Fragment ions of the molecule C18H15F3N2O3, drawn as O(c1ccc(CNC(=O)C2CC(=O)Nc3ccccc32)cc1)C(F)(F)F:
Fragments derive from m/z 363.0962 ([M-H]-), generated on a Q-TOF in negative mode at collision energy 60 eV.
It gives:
144.0457   100 / 146.0616   54 / 116.0509   37 / 84.9916   22 / 128.0509   21 / 131.0382   17 / 118.0660   8
CCS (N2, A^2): 182.5
